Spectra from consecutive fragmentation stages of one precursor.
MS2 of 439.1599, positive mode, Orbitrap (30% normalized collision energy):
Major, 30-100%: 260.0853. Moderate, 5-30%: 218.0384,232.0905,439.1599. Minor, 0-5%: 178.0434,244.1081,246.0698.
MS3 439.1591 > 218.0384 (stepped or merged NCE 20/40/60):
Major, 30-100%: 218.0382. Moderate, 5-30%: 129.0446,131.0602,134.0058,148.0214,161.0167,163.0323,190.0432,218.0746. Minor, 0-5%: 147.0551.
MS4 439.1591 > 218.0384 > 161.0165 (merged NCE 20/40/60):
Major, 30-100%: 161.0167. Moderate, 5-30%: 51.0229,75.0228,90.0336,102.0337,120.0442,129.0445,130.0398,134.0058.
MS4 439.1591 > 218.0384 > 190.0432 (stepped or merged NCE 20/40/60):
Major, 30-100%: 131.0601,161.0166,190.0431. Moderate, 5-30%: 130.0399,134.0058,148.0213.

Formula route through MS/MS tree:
C23H24FN4O2S+ -(C13H16FNO)-> C10H8N3OS+ -(C2H3NO)-> C8H5N2S+
C23H24FN4O2S+ -(C13H16FNO)-> C10H8N3OS+ -(CO)-> C9H8N3S+
Identify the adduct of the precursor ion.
[M+H]+
From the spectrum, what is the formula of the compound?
C23H23FN4O2S
Annotation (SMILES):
O=C1C(C(C)C)N=C2c3ccccc3N=C(SC(CC)C(=O)Nc3ccc(F)cc3)N12
